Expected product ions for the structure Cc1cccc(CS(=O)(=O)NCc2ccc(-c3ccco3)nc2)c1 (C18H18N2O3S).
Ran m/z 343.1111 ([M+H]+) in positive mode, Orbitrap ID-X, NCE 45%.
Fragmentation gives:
(105.070, 13) "C8H9+"
(118.065, 2) "C8H8N+"
(120.081, 3)
(145.052, 67) "C9H7NO+"
(145.076, 44) "C9H9N2+"
(146.084, 6) "C9H10N2+"
(148.039, 3)
(158.060, 5) "C10H8NO+"
(159.068, 4) "C10H9NO+"
(160.076, 26) "C10H10NO+"
(172.063, 2) "C10H8N2O+"
(173.071, 100) "C10H9N2O+"
(174.079, 91) "C10H10N2O+"
(177.042, 11)
(221.038, 92) "C10H9N2O2S+"
(343.110, 14) "C18H19N2O3S+"
